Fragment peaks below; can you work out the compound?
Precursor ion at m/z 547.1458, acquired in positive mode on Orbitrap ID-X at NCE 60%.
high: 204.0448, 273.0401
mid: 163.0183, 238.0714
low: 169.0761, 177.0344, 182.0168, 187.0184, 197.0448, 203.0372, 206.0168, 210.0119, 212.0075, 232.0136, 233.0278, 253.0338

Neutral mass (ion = [M+H]+): 547.1458 - 1.0073 = 546.1385 Da.
Taking C25H22ClF3N6O3 from the 347 candidates at 5 ppm (-1.6 ppm error, RDBE 16).
Main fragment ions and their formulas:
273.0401 C12H9ClF3N2+, loss of C13H14N4O3
233.0278 C12H7ClFN2+, loss of C13H16F2N4O3
203.0372 C11H8ClN2+, loss of C14H15F3N4O3
How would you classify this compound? Organic acids and derivatives > Carboxylic acids and derivatives > Amino acids, peptides, and analogues
Conclusion: Telotristat, C25H22ClF3N6O3, O=C(O)C(N)Cc1ccc(-c2cc(OC(c3ccc(Cl)cc3-n3ccc(C)n3)C(F)(F)F)nc(N)n2)cc1.
